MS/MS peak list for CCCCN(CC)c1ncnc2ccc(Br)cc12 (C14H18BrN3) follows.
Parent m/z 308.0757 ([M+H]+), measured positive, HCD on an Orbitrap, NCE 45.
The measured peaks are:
m/z, Rel. Int., Ion
57.0698, 0.03, C4H9+
206.9554, 0.03, C8H4BrN2+
208.9711, 0.02, C8H6BrN2+
223.9820, 0.51, C8H7BrN3+
249.9975, 0.04, C10H9BrN3+
252.0132, 1.00, C10H11BrN3+
280.0449, 0.05, C12H15BrN3+
308.0759, 0.45, C14H19BrN3+
